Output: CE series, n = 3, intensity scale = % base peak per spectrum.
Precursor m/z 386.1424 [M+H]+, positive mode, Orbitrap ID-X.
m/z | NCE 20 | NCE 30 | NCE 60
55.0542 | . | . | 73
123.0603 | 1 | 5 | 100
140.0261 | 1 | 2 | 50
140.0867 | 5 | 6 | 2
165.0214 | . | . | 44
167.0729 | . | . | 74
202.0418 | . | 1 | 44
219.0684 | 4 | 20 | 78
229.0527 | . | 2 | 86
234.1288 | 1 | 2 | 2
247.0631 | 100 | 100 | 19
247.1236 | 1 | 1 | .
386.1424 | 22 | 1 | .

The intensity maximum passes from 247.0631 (C13H12ClN2O+) at low energy to 123.0603 (C8H8F+) at high energy.
1. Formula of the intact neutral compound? C21H21ClFN3O
2. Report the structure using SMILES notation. N1(c2ccc(Cl)cc2C#N)CCC(C(=O)NCCc2ccccc2F)CC1
